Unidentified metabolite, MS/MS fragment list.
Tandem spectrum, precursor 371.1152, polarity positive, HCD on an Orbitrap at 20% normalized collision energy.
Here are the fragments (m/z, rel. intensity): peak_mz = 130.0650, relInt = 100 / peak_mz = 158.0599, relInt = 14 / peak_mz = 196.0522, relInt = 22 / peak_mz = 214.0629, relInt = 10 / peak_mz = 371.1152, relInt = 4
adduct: [M+H]+
formula: C20H19ClN2O3
groups: carboxylic acid; amide; benzene ring; indole; aryl chloride
smiles: O=C(O)CC(CNC(=O)Cc1c[nH]c2ccccc12)c1ccc(Cl)cc1
